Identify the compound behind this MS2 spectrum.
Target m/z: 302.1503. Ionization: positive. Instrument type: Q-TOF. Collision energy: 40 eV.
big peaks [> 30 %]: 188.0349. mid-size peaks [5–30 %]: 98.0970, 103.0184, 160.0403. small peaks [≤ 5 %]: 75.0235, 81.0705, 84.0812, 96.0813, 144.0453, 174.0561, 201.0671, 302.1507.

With [M+H]+ as the ion type, we get M = 302.1503 - 1.0073 = 301.1430.
Filtering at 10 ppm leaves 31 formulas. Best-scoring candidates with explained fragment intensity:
C9H19N9OS -1.0 ppm, 98%
C16H19N3O3 +1.3 ppm, 100%
C11H20ClN7O +4.1 ppm, 88%
Candidate C16H19N3O3 preferred (+1.3 ppm, RDBE 9); candidates such as C9H19N9OS achieve the same coverage only with more heteroatom kinds.
Going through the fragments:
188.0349 C10H6NO3+, loss of C6H14N2
160.0403 C9H6NO2+, loss of C7H14N2O
144.0453 C9H6NO+, loss of C7H14N2O2
103.0184 C7H3O+, loss of C9H17N3O2
98.0970 C6H12N+, loss of C10H8N2O3
Fragmentation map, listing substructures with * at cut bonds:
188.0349 *C(=O)c1ccc2c(c1)C(=O)N(C)C2=O
160.0403 *c1ccc2c(c1)C(=O)N(C)C2=O
98.0970 *CC1CCCNC1
The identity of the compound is C1NCCCC1CNC(=O)c1ccc2c(c1)C(=O)N(C)C2=O, formula C16H19N3O3.
